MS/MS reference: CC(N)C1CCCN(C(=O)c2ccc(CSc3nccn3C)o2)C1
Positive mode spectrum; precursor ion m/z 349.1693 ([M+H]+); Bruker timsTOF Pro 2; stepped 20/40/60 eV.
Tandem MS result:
- over 30%: 218.1183 [C13H16NO2+], 109.0287 [C6H5O2+]
- 5 to 30%: 349.1692 [C17H25N4O2S+], 235.1447 [C13H19N2O2+], 153.1029 [C8H13N2O+], 115.0329 [C4H7N2S+], 110.0967 [C7H12N+], 84.0809 [C5H10N+], 82.0654 [C5H8N+]
- up to 5%: 97.0885 [C6H11N+], 93.0699 [C7H9+], 81.0336 [C5H5O+]
CCS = 182.8
